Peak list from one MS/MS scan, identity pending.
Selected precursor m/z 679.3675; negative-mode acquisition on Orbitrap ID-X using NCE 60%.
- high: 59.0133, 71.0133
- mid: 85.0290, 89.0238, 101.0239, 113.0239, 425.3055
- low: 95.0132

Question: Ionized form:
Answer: [M-H]-
Question: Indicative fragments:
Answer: 113.0239 = hexuronic-acid or hexose ring fragment, 59.0133 = acetate or sugar cross-ring ion
Question: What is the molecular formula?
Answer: C36H56O12
Question: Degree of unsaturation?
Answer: 9
Question: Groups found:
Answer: carboxylic acid; alcohol; glycoside
Question: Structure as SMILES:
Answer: CC1(C)CCC2(C(=O)O)CCC3(CO)C(=CCC4C5(C)CC(O)C(OC6OC(CO)C(O)C(O)C6O)C(C)(C(=O)O)C5CCC43C)C2C1
Question: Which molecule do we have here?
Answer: Tenuifolin
